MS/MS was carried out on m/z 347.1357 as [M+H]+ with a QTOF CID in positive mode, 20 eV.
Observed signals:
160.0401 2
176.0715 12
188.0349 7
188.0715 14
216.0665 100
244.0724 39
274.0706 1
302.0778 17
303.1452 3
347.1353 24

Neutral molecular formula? C16H18N4O5. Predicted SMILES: Cc1c(C(=O)OCC(=O)N(C)C)nnn1-c1ccc2c(c1)OCCO2.
